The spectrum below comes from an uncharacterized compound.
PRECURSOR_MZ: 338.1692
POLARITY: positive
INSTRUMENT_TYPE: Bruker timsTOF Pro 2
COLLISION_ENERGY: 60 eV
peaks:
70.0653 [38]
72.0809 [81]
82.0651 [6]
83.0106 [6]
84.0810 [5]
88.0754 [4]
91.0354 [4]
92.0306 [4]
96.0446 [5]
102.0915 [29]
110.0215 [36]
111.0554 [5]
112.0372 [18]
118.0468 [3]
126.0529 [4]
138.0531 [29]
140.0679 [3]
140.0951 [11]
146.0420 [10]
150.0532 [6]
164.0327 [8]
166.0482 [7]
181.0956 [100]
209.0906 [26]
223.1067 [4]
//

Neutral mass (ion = [M+H]+): 338.1692 - 1.0073 = 337.1619 Da.
Elemental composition C14H22F3N3O3 (+1.8 ppm, RDBE 4), picked from 37 formulas within 10 ppm.
Which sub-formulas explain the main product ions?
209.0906 C8H12F3N2O+, loss of C6H11NO2
181.0956 C7H12F3N2+, loss of C7H11NO3
138.0531 C5H7F3N+, loss of C9H16N2O3
110.0215 C3H3F3N+, loss of C11H20N2O3
102.0915 C5H12NO+, loss of C9H11F3N2O2
72.0809 C4H10N+, loss of C10H13F3N2O3
70.0653 C4H8N+, loss of C10H15F3N2O3; pyrrolinium (proline/pyrrolidine immonium)
Pieces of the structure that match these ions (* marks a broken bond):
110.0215 *CN(*)CC(F)(F)F
102.0915 *CCN(*)CCOC
All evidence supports C14H22F3N3O3 with the connectivity COCCN1CCCN(C2CCN(CC(F)(F)F)C2=O)CC1=O.
Be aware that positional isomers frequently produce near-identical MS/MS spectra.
